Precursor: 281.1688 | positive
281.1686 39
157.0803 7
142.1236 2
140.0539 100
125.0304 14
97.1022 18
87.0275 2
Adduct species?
[M+H]+
Candidate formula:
C15H24N2OS
Any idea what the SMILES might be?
CCc1csc(C(C)NC(=O)C2CCC(C)CC2)n1
Structure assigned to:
(1r,4r)-N-[1-(4-ethyl-1,3-thiazol-2-yl)ethyl]-4-methylcyclohexane-1-carboxamide
MS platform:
Bruker timsTOF Pro 2
CE:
20/40/60 eV combined
CCS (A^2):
170.7
